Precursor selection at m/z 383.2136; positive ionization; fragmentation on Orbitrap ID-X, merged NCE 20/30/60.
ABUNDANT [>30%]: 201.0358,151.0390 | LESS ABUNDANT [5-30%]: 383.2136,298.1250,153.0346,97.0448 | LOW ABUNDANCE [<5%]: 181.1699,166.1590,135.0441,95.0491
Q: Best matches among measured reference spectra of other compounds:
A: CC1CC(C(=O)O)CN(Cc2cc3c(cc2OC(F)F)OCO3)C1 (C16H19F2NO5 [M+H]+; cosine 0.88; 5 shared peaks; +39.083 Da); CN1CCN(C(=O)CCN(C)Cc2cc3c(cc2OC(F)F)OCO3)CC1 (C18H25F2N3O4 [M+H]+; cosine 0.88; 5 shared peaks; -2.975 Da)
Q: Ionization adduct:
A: [M+H]+
Q: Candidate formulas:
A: C20H28F2N2O3 (-1.2 ppm), C15H28F6N2O2 (+2.2 ppm), C17H29F3N2O4 (-4.2 ppm); 28 CHNOPSFCl formulas within 5 ppm
Q: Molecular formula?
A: C20H28F2N2O3
Q: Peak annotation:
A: 298.1250 C15H18F2NO3+, 201.0358 C9H7F2O3+, 153.0346 C8H6FO2+, 151.0390 C8H7O3+, 135.0441 C8H7O2+
Q: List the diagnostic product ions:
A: 135.0441 = methylenedioxybenzyl or methoxybenzoyl
Q: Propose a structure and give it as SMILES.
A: FC(F)Oc1cc2c(cc1CNC1CCC(N3CCCCC3)CC1)OCO2
